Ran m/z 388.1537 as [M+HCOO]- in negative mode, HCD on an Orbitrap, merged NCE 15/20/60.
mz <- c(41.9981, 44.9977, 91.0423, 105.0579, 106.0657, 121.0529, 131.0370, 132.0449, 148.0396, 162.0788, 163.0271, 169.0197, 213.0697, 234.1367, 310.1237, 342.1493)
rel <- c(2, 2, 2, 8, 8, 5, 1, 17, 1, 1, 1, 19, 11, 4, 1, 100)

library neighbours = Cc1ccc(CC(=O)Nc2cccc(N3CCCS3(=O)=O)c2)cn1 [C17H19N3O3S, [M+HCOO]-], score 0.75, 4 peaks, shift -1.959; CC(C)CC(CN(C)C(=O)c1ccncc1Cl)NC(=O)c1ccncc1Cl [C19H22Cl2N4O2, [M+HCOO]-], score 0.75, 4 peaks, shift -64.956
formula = C15H25N3O4S
fragments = 342.1493 C15H24N3O4S-; 213.0697 C9H13N2O2S-; 169.0197 C7H7NO2S-; 132.0449 C8H6NO-; 106.0657 C7H8N-; 105.0579 C7H7N-
smiles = COCCCN(C)C(=O)Nc1ccc(S(=O)(=O)N(C)C)c(C)c1
